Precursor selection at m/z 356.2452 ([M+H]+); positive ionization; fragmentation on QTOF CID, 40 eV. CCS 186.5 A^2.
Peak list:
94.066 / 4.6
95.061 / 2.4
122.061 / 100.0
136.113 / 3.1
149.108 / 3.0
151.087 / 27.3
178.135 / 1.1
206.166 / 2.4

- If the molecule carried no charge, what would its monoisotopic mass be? 355.2372
- Which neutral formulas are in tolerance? C20H29N5O (+2.0 ppm), C18H34N3O2P (-2.6 ppm), C19H33NO5 (+5.8 ppm); 18 CHNOPSFCl formulas within 10 ppm
- Formula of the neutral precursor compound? C20H29N5O
- Which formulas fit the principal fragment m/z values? 151.087 C8H11N2O+; 122.061 C7H8NO+; 94.066 C6H8N+
- Ring/double-bond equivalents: 9
- Connectivity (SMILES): Cc1ccc(O)c(CNCC2CCCN(C3CC3)C2c2ccnn2C)n1
